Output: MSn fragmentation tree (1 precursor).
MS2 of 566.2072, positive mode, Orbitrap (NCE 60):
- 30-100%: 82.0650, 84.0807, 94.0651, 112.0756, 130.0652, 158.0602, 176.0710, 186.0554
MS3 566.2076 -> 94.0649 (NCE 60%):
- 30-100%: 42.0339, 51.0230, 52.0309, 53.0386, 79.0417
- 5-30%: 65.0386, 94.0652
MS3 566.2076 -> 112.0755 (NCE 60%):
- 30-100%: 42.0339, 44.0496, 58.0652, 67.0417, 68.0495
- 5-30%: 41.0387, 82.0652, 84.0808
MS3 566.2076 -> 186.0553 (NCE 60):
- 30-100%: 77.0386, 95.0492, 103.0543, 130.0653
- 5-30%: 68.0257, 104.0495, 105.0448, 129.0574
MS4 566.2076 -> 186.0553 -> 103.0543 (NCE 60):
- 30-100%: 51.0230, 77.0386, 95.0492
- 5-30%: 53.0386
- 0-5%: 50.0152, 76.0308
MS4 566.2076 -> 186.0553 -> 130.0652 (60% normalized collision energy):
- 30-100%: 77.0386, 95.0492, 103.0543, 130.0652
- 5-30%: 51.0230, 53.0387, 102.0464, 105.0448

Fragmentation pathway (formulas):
C31H29ClN7O2+ -(C25H21ClN6O2)-> C6H8N+
C31H29ClN7O2+ -(C25H19ClN6O)-> C6H10NO+
C31H29ClN7O2+ -(C20H21ClN6)-> C11H8NO2+ -(C2O2)-> C9H8N+
{"adduct": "[M+H]+", "formula": "C31H28ClN7O2", "smiles": "CN(C)CC=CC(=O)Nc1cccc(C(=O)Nc2cccc(Nc3ncc(Cl)c(-c4c[nH]c5ccccc45)n3)c2)c1", "name": "THZ2"}
